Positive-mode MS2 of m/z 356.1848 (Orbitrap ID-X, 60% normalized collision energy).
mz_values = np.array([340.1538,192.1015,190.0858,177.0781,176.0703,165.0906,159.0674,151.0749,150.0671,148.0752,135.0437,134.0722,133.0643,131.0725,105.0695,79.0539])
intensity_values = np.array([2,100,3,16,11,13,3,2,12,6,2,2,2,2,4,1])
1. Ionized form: [M+H]+
2. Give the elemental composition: C21H25NO4
3. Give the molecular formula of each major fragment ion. 192.1015 C11H14NO2+; 177.0781 C10H11NO2+; 176.0703 C10H10NO2+; 165.0906 C10H13O2+; 150.0671 C9H10O2+
4. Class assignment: Protoberberine alkaloids and derivatives
5. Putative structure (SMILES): COc1cc2c(cc1OC)C1Cc3ccc(OC)c(OC)c3CN1CC2
6. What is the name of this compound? D-Tetrahydropalmatine
7. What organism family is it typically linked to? Papaveraceae
